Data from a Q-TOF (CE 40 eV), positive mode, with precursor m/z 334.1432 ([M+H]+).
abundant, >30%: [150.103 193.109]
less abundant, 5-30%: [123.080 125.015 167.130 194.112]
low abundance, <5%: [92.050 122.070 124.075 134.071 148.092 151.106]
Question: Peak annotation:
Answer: 193.109 C9H13N4O+, 167.130 C8H15N4+, 150.103 C8H12N3+
Question: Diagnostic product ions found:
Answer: 125.015 = chlorobenzyl
Question: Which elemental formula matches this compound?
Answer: C16H20ClN5O
Question: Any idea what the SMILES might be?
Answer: Cn1cnnc1C1CCN(C(=O)NCc2ccccc2Cl)CC1
